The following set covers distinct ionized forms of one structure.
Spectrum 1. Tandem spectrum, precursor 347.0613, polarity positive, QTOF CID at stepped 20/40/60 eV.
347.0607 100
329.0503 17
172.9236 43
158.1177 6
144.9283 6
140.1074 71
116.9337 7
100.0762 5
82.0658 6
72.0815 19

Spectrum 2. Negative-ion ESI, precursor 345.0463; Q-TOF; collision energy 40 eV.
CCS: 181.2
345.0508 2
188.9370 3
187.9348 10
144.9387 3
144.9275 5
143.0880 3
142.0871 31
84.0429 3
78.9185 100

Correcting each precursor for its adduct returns 346.0540 from 347.0613 as [M+H]+; 346.0536 from 345.0463 as [M-H]-.
- What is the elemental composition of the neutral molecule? C13H19BrN2O4
- Which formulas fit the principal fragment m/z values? from the [M-H]- precursor, 187.9348 C5H3BrNO2-; 144.9275 C4H2BrO-; 142.0871 C7H12NO2-; 78.9185 Br-
- What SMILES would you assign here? CC1COCC(CO)(CNC(=O)c2coc(Br)c2)N1C
